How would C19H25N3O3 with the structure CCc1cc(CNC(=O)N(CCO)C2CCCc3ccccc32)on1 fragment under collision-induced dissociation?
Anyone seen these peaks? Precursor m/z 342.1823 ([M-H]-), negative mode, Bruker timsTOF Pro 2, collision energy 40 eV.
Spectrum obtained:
large (>30%)	96.009 [C4H2NO2-]
medium (5-30%)	172.113 [C12H14N-],86.024 [C3H4NO2-]
small (<5%)	129.071 [C10H9-]
CCS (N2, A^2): 189.7
